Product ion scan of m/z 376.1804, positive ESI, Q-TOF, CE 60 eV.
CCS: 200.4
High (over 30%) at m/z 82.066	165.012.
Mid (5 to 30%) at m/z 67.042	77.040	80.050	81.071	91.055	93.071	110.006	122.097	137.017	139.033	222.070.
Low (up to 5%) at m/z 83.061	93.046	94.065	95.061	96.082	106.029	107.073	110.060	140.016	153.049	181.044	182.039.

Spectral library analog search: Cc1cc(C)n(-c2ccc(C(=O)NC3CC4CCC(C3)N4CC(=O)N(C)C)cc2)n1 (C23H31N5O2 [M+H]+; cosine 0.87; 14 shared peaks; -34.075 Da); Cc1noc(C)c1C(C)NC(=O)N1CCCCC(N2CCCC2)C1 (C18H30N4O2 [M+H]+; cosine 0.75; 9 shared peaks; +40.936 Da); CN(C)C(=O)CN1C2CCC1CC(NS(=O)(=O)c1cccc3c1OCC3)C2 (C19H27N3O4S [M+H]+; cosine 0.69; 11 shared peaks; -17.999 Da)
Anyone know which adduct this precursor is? [M+H]+
Possible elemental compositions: C19H31Cl2NO2 (-0.2 ppm), C18H25N5O2S (+0.6 ppm), C14H27F2NO8 (+7.1 ppm); 70 CHNOPSFCl formulas within 10 ppm
Which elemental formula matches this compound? C18H25N5O2S
Interpreted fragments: 165.012 C7H5N2OS+, 139.033 C6H7N2S+, 82.066 C5H8N+
Structure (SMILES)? Cc1cn2cc(C(=O)NC3CC4CCC(C3)N4CC(=O)N(C)C)sc2n1
